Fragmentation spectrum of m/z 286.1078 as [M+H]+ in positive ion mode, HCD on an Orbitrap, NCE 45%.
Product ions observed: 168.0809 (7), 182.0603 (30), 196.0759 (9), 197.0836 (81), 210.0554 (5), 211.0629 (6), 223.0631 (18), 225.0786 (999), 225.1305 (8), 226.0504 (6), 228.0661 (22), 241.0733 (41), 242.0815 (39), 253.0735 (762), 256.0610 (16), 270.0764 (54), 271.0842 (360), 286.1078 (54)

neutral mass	285.1001
formula	C16H15NO4
fragments	271.0842 C15H13NO4+, 270.0764 C15H12NO4+, 253.0735 C15H11NO3+, 225.0786 C14H11NO2+, 197.0836 C13H11NO+
class	Organoheterocyclic compounds > Quinolines and derivatives > Benzoquinolines
smiles	O(C)c1c(O)c(OC)cc2c1c(=O)c1ccccc1n2C
